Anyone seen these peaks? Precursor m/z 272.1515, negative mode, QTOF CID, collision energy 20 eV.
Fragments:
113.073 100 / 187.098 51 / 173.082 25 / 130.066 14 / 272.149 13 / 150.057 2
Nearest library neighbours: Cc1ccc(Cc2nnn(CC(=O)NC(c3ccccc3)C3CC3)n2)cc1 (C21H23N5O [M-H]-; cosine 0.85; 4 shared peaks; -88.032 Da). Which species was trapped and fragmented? [M-H]-. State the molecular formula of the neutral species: C14H19N5O. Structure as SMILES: Cc1ccc(Cc2nnn(CC(=O)NC(C)C)n2)cc1. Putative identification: 2-{5-[(4-methylphenyl)methyl]-2H-1,2,3,4-tetrazol-2-yl}-N-(propan-2-yl)acetamide.
